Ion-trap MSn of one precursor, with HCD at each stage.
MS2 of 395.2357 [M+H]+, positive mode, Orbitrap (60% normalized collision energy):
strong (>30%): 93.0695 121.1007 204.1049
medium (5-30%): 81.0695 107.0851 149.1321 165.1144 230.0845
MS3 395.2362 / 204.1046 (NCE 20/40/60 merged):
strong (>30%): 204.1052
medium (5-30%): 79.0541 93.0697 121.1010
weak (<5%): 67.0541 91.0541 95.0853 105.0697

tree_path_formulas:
C21H35N2O3S+, minus C12H17NO gives C9H18NO2S+
{"formula": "C21H34N2O3S", "smiles": "O=C(NCC12CC3CC(CC(C3)C1)C2)N1CCC2(CC1)CCS(=O)(=O)CC2"}
